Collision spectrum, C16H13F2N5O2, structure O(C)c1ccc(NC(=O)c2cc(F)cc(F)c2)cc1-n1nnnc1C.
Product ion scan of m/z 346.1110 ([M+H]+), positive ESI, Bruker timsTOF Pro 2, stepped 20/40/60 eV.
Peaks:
BIG PEAKS [>30%]:
113.021 [C6H3F2+] 141.016 [C7H3F2O+] 287.087 300.096
MID-SIZE PEAKS [5-30%]:
162.068 179.083 318.106 346.113 [C16H14F2N5O2+]
